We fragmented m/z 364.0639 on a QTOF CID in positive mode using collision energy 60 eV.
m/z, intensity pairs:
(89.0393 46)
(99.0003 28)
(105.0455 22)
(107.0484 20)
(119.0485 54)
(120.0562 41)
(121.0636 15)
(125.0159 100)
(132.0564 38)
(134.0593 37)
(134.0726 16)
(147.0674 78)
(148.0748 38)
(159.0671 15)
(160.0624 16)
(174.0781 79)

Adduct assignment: [M+H]+. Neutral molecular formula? C15H14ClN5O2S. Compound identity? 2-chloro-4-methyl-N-[4-(1-methyl-1H-pyrazol-4-yl)pyrimidin-2-yl]benzene-1-sulfonamide. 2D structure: Cc1ccc(S(=O)(=O)Nc2nccc(-c3cnn(C)c3)n2)c(Cl)c1.
